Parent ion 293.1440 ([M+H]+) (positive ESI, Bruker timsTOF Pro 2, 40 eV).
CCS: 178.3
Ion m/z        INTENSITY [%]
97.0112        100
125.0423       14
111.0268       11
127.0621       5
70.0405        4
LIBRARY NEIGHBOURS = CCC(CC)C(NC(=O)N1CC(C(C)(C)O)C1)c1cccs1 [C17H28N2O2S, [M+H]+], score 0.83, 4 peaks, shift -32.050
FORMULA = C14H20N4OS
FRAGMENTS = 127.0621 C4H7N4O+; 97.0112 C5H5S+; 70.0405 C2H4N3+
SMILES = CCC(CC)C(NC(=O)Cn1cncn1)c1cccs1
